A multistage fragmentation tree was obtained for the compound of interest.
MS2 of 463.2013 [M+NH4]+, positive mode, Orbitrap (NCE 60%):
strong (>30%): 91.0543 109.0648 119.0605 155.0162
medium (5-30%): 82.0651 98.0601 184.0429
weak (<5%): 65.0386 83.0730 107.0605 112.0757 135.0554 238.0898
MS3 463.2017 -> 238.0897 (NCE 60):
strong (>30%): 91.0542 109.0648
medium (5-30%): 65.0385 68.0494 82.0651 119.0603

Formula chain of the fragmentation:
C22H31N4O5S+ -(C10H15N3O3)-> C12H16NO2S+
{"formula": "C22H27N3O5S", "smiles": "CCOC(=O)Nc1ccc(NC(=O)C2CCN(S(=O)(=O)c3ccc(C)cc3)CC2)cc1"}
